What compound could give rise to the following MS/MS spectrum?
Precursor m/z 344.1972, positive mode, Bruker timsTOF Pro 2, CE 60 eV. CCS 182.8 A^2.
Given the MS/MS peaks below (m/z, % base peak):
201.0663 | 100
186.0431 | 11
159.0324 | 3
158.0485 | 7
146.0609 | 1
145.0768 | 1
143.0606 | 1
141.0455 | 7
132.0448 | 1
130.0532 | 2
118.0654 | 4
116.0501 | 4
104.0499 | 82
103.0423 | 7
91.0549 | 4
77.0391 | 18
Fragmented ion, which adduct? [M+H]+. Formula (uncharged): C19H25N3O3. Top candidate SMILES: COc1cn(-c2ccccc2)nc1C(=O)N1CCCC(C)(OC)CC1. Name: 4-methoxy-1-(4-methoxy-1-phenyl-1H-pyrazole-3-carbonyl)-4-methylazepane.
